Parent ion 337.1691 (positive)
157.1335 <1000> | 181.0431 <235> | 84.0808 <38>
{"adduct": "[M+H]+", "neutral_mass": "336.1620", "formula": "C16H24N4O2S", "diagnostic_ions": "84.0808 = tetrahydropyridinium (piperidine type)", "smiles": "CC(=O)N(C)C1CCN(C(=O)Nc2nc3c(s2)CCCC3)CC1", "instrument": "Orbitrap ID-X", "collision_energy": "20% (normalized)"}
